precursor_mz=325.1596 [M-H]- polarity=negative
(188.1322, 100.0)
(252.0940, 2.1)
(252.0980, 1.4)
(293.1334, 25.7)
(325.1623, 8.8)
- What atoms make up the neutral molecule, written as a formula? C16H26N2O3S
- Peak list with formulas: 293.1334 C15H21N2O2S-, 188.1322 C12H16N2-
- SMILES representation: COC(C)CS(=O)(=O)Nc1cccc(N2CCCCCC2)c1
- Which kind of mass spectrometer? Bruker timsTOF Pro 2
- Energy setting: 40 eV
- CCS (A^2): 180.8
